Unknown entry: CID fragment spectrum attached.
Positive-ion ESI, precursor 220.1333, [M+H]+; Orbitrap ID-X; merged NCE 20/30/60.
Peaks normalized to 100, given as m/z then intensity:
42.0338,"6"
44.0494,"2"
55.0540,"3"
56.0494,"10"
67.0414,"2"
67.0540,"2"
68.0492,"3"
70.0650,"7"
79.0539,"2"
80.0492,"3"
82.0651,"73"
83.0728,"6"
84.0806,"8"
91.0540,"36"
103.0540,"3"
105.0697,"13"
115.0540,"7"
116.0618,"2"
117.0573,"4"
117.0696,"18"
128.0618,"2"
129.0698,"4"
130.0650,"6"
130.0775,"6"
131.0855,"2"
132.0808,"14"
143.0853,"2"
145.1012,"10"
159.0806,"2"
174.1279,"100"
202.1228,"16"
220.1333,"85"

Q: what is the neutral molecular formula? C13H17NO2. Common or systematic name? a-Phenyl-4-piperidineacetic acid. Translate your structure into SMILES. O=C(O)C(c1ccccc1)C1CCNCC1.
